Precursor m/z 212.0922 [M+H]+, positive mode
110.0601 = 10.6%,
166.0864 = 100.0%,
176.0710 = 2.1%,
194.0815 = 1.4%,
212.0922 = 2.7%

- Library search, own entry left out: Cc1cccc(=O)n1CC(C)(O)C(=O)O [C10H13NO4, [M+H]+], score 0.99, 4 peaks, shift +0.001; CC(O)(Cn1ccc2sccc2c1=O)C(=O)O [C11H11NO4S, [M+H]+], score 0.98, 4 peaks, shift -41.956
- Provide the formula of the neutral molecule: C10H13NO4
- What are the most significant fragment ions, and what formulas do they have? 166.0864 C9H12NO2+; 110.0601 C6H8NO+
- Rings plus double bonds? 5
- In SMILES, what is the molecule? c1cc(C)cc(=O)n1CC(C)(O)C(=O)O
- Which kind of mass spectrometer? Orbitrap ID-X
- CE: NCE 30%
